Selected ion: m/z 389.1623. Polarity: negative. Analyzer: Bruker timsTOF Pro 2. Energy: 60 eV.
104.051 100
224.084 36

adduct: [M-H]-
formula: C22H22N4O3
precursor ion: C22H21N4O3-
groups: amide; benzene ring; pyrazole
smiles: Cc1ccc(-n2nc(C(C)C)cc2NC(=O)c2cccc3c2oc(=O)n3C)cc1
